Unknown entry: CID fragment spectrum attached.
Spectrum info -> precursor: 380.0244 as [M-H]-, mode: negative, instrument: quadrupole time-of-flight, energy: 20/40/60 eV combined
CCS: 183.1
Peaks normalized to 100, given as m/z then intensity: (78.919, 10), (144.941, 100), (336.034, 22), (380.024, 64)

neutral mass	381.0324
fragments	336.034 C14H15BrN3O2-; 144.941 C3H2BrN2-; 78.919 Br-
neutral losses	CO2 (carbon dioxide) to 336.034
formula	C15H16BrN3O4
smiles	O=C(O)C1CCCCN1C(=O)c1ccc(Cn2cc(Br)cn2)o1
name	(2R)-1-{5-[(4-bromo-1H-pyrazol-1-yl)methyl]furan-2-carbonyl}piperidine-2-carboxylic acid
